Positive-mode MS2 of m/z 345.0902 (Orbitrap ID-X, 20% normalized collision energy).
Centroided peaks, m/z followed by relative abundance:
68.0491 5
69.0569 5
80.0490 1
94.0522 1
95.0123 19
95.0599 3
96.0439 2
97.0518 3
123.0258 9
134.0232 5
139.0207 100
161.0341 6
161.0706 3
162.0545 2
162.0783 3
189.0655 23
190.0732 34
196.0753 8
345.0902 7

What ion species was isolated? [M+H]+
Molecular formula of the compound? C17H16N2O4S
Elucidated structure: Cc1ccc(S(=O)(=O)c2nc(-c3ccco3)oc2NC2CC2)cc1
